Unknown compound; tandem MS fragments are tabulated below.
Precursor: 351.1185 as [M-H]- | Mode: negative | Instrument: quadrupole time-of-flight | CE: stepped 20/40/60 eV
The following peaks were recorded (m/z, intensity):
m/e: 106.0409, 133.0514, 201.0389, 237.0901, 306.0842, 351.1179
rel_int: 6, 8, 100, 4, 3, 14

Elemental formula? C15H15F3N6O
Connectivity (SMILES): Cc1cc(N(CCO)Cc2cccnc2)n2nc(C(F)(F)F)nc2n1
